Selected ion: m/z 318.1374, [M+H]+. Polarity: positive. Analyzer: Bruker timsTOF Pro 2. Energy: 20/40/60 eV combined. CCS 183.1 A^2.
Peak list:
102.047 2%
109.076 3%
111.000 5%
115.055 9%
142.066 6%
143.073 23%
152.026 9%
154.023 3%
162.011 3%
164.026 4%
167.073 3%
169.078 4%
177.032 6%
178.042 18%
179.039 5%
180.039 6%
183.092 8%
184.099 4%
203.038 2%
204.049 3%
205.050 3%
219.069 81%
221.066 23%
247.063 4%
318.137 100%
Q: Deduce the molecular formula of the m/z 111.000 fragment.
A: C6H4Cl+
Q: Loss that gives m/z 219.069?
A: C5H9NO
Q: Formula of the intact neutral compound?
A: C17H20ClN3O
Q: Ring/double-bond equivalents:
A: 9
Q: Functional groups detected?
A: amide; benzene ring; pyrazole; aryl chloride
Q: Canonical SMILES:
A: C=C(C)CNC(=O)Cc1c(C)nn(-c2ccc(Cl)cc2)c1C
